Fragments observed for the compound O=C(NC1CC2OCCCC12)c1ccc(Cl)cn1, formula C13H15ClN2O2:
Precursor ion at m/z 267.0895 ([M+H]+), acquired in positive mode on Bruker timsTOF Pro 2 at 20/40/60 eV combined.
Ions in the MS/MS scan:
strong (>30%): 111.0807 111.9949 157.0165 267.0894
medium (5-30%): 69.0330 76.0179 77.0383 91.0541 93.0699 139.9904
